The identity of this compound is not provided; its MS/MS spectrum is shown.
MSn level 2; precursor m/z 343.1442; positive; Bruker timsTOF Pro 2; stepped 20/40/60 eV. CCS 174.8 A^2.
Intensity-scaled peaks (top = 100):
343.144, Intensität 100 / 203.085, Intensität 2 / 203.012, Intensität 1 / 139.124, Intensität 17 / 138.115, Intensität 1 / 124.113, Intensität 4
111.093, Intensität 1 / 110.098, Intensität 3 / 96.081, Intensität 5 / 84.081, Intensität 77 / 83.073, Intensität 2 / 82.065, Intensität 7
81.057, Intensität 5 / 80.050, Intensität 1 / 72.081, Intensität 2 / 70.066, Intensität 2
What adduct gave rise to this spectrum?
[M+H]+
Composition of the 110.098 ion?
C7H12N+
Determine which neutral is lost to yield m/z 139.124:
C6H8N2O4S
Molecular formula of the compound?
C14H22N4O4S
Connectivity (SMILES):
CC1CN2CCCC2CN1S(=O)(=O)c1cn(C)c(=O)n(C)c1=O
